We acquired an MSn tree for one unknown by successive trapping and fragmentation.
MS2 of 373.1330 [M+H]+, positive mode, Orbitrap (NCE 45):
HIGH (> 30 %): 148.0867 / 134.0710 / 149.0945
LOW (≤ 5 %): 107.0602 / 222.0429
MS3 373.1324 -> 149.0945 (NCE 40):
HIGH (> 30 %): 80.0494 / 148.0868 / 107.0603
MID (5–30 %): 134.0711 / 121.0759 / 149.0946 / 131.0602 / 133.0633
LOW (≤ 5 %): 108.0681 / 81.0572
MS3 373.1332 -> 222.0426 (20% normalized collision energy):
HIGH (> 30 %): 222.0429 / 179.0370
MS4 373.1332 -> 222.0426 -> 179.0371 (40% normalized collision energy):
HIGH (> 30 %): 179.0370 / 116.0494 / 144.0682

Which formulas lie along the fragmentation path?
C18H21N4O3S+ -(C10H10NO3S)-> C8H11N3+
FORMULA: C18H20N4O3S
SMILES: Cc1ncc(NS(=O)(=O)c2ccc3c(c2)CCCC(=O)N3)c(C2CC2)n1
